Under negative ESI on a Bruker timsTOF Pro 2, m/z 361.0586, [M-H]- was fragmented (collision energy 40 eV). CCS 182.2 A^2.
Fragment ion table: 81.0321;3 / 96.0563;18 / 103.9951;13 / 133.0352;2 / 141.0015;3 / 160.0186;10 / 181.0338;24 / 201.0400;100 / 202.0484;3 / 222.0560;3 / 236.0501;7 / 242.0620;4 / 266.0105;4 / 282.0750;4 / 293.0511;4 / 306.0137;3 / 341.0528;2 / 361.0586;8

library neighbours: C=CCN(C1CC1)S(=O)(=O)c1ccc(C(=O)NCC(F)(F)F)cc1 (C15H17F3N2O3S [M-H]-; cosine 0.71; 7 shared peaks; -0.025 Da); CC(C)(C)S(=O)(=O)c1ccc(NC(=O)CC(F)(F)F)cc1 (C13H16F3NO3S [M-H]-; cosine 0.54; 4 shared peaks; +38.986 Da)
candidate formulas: C13H13F3N4O3S (-0.5 ppm), C12H19N4O3PS2 (+6.2 ppm), C10H17F3N4O3S2 (-9.8 ppm); 149 CHNOPSFCl formulas within 10 ppm
formula: C13H13F3N4O3S
rdbe: 8
smiles: O=C(NCC(F)(F)F)c1cccc(S(=O)(=O)Nc2ccn(C)n2)c1
name: 3-[(1-methyl-1H-pyrazol-3-yl)sulfamoyl]-N-(2,2,2-trifluoroethyl)benzamide
